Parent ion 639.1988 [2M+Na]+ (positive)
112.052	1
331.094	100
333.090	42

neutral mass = 308.1040
formula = C14H17ClN4O2
smiles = CC(C)N(C(=O)Cn1ncn(C)c1=O)c1ccc(Cl)cc1
instrument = Bruker timsTOF Pro 2
collision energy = 60 eV
ccs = 255.2
